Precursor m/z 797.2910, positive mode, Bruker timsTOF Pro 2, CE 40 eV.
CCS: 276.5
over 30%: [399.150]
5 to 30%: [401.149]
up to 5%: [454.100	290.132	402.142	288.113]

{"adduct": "[2M+H]+", "formula": "C20H22N4O3S", "smiles": "Cc1ccc(S(=O)(=O)N(C)C)cc1NC(=O)c1cnn(-c2ccccc2C)c1"}
